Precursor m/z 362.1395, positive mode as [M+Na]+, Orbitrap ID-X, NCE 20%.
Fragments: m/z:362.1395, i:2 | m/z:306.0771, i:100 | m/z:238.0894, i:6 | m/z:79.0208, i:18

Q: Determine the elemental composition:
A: C17H25NO4S
Q: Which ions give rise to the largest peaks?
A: 306.0771 C13H17NNaO4S+, 238.0894 C12H16NO2S+
Q: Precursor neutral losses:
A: C4H8 (butene) to 306.0771
Q: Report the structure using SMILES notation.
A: C=CC(C)C(NS(=O)(=O)c1ccc(C)cc1)C(=O)OC(C)(C)C
